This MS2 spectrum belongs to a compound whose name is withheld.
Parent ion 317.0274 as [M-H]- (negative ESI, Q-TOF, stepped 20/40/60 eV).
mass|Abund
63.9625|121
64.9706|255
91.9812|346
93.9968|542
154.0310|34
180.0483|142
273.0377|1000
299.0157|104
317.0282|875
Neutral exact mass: 318.0344. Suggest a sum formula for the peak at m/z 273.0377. C10H13N2O3S2-. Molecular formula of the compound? C11H14N2O5S2. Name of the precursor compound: (2R)-1-[4-(methylsulfamoyl)thiophene-2-carbonyl]pyrrolidine-2-carboxylic acid. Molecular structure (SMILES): CNS(=O)(=O)c1csc(C(=O)N2CCCC2C(=O)O)c1.
